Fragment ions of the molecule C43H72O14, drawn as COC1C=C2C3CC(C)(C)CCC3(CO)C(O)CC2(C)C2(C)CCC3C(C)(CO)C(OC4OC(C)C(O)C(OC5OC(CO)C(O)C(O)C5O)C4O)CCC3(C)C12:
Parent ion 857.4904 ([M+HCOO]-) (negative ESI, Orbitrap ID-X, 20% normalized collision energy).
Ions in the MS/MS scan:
**INTENSE** 811.485 [C43H71O14-]
**MODERATE** 161.045 [C6H9O5-]; 649.433
**FAINT** 101.024 [C4H5O3-]
